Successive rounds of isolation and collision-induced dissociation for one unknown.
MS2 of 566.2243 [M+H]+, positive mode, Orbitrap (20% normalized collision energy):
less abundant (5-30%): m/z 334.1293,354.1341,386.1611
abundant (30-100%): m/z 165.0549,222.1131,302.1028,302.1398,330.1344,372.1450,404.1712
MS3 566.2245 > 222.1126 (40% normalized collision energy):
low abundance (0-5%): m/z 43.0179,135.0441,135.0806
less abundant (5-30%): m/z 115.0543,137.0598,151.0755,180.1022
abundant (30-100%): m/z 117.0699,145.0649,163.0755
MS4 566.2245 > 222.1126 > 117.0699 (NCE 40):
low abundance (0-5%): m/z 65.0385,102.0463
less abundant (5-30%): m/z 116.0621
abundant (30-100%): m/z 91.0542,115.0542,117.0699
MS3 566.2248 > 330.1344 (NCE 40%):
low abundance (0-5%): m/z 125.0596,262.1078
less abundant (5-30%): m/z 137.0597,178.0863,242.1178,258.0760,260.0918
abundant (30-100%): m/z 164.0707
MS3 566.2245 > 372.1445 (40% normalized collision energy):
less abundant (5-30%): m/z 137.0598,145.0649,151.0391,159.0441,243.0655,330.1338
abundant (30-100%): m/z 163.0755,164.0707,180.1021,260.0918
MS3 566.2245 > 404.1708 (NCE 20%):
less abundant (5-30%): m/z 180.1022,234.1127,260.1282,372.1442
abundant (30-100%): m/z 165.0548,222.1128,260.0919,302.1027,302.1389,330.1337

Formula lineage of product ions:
C27H36NO12+ -(C15H20O9)-> C12H16NO3+ -(C3H7NO3)-> C9H9+
C27H36NO12+ -(C9H16O7)-> C18H20NO5+
C27H36NO12+ -(C7H14O6)-> C20H22NO6+
C27H36NO12+ -(C6H10O5)-> C21H26NO7+
So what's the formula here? C27H35NO12. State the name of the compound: Ipecoside. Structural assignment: C1(C(=O)OC)=COC(OC2OC(CO)C(O)C(O)C2O)C(C=C)C1CC1c2cc(O)c(O)cc2CCN1C(C)=O. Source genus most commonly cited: Carapichea.
